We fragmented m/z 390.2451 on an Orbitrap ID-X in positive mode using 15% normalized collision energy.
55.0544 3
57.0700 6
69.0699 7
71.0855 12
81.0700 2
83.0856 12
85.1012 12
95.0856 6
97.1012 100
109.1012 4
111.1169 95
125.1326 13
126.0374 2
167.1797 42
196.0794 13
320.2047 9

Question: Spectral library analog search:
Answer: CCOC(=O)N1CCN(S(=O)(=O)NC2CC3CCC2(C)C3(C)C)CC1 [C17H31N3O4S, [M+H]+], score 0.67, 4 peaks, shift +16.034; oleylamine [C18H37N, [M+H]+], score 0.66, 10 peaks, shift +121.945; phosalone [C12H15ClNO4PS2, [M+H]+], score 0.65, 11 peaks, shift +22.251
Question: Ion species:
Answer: [M+H]+
Question: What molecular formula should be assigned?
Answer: C23H35NO2S
Question: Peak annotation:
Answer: 167.1797 C12H23+; 111.1169 C8H15+; 97.1012 C7H13+
Question: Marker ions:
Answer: 57.0700 = butyl cation
Question: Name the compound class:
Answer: Benzenoids > Benzene and substituted derivatives > Anilides
Question: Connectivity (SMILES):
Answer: CCC(CC)CC1(C(=O)Nc2ccccc2SC(=O)C(C)C)CCCCC1
Question: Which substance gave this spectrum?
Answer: Dalcetrapib
